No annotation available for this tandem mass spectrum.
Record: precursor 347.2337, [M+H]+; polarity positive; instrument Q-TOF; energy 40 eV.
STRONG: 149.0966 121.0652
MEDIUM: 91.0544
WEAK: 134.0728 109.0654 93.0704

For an [M+H]+ ion, the uncharged species has mass 347.2337 - 1.0073 = 346.2264 Da.
How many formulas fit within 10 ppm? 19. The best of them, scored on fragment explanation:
C13H30N8OS +0.3 ppm, 100%
C20H30N2O3 +2.3 ppm, 100%
C14H31N6O2P +5.2 ppm, 100%
C13H27FN8O2 +6.7 ppm, 100%
C25H30O -9.4 ppm, 100%
Fragments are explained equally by C20H30N2O3 and C25H30O; identified formula C20H30N2O3 (+2.3 ppm, RDBE 7).
Product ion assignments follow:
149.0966 C10H13O+, loss of C10H18N2O2
121.0652 C8H9O+, loss of C12H22N2O2
91.0544 C7H7+, loss of C13H24N2O3
These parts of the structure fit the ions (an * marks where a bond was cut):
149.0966 *C(C)(C)c1ccccc1OC
Hence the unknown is COc1ccccc1C(C)(C)C(=O)N1CCN(C2CCCC2O)CC1, corresponding to C20H30N2O3.
